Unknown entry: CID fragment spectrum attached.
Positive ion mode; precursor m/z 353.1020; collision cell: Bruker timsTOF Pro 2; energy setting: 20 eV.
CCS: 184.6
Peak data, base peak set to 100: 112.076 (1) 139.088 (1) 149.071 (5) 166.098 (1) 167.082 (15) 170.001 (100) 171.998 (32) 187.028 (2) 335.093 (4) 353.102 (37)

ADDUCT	[M+H]+
NEUTRAL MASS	352.0938
PRECURSOR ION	C15H18ClN4O4+
FORMULA	C15H17ClN4O4
RDBE	9
SMILES	COc1ncc(C(=O)NC2COCC2Oc2cnn(C)c2)cc1Cl
